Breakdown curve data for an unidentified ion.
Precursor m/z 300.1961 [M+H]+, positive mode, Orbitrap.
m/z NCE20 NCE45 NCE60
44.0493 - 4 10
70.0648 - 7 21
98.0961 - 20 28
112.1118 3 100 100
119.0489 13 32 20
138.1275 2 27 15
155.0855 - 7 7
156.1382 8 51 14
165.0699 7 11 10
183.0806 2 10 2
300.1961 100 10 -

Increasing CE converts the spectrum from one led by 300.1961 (C19H26NO2+) to one led by 112.1118 (C7H14N+).
Q: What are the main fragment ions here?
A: 183.0806 C13H11O+, 165.0699 C13H9+, 156.1382 C9H18NO+, 138.1275 C9H16N+, 112.1118 C7H14N+, 98.0961 C6H12N+, 70.0648 C4H8N+, 44.0493 C2H6N+
Q: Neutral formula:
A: C19H25NO2
Q: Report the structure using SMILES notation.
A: CC1CCN(CC(O)COc2ccc3ccccc3c2)CC1
